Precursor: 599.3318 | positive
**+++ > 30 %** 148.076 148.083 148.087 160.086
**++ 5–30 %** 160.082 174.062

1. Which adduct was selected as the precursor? [2M+Na]+
2. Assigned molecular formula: C14H20N6O
3. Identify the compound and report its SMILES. N(C(=O)Nc1cc(C2CC2C)n[nH]1)c1ccn(C(C)C)n1
4. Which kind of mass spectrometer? Bruker timsTOF Pro 2
5. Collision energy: 60 eV
6. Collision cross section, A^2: 266.7
